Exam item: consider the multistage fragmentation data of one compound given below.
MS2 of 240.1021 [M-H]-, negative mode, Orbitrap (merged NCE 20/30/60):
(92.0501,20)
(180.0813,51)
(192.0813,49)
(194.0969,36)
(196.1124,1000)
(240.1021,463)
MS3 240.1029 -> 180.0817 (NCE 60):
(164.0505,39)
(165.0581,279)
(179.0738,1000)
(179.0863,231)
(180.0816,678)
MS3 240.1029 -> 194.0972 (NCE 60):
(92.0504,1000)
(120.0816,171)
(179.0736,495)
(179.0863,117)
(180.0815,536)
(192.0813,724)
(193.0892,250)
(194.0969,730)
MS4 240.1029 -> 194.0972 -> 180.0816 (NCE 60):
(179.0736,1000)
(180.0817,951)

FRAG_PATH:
C15H14NO2- -(C2H4O2)-> C13H10N-
C15H14NO2- -(CH2O2)-> C14H12N- -(CH2)-> C13H10N-
1. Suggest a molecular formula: C15H15NO2
2. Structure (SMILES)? Cc1cccc(Nc2ccccc2C(=O)O)c1C
3. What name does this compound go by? mefenamic acid
